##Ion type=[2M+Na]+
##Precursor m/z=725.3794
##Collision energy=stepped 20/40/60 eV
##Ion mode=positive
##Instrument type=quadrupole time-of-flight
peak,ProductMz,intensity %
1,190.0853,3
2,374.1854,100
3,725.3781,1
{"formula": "C21H25N3O2", "precursor_ion": "C42H50N6NaO4+", "groups": "amide, lactam, benzene ring, pyridine", "smiles": "O=C(CN1CCCCCCC1=O)NC(c1ccccc1)c1ccccn1", "name": "2-(2-oxoazocan-1-yl)-N-[phenyl(pyridin-2-yl)methyl]acetamide"}
